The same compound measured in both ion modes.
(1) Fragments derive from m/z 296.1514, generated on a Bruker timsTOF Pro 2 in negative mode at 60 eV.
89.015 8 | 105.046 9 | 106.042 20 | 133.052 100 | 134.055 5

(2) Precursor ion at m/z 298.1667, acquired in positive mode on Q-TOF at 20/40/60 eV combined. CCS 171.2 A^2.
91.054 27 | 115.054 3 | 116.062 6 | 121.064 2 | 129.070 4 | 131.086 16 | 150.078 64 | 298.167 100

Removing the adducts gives 297.1587 from 296.1514 as [M-H]-; 297.1594 from 298.1667 as [M+H]+.
Question: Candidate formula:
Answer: C16H19N5O
Question: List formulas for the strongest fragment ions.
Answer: from the [M-H]- precursor, 133.052 C6H5N4-
Question: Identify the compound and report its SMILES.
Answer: Cc1nnc2ccc(NC(CCCO)c3ccccc3)nn12
